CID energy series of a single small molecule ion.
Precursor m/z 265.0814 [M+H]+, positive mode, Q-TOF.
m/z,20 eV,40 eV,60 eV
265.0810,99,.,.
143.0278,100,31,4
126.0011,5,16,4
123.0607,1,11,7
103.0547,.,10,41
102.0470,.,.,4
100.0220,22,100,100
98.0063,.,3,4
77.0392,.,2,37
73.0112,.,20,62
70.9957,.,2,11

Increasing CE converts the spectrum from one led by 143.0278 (C5H7N2OS+) to one led by 100.0220 (C4H6NS+).
Q: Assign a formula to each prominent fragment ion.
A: 143.0278 C5H7N2OS+; 126.0011 C5H4NOS+; 123.0607 C8H8F+; 103.0547 C8H7+; 100.0220 C4H6NS+
Q: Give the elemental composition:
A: C13H13FN2OS
Q: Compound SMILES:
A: Cc1ncsc1C(=O)NC(C)c1ccc(F)cc1
